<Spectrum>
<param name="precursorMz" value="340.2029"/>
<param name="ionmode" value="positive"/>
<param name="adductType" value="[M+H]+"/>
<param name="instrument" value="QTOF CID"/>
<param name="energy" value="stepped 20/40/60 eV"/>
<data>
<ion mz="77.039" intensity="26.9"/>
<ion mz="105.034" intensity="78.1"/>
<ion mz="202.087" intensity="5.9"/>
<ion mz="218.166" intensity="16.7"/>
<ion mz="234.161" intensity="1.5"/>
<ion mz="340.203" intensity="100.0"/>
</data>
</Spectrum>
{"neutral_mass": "339.1947", "diagnostic_ions": "105.034 = benzoyl, 77.039 = phenyl", "formula": "C20H25N3O2", "smiles": "N#CC1(CNC(=O)C2CCN(C(=O)c3ccccc3)C2)CCCCC1", "name": "1-benzoyl-N-[(1-cyanocyclohexyl)methyl]pyrrolidine-3-carboxamide"}
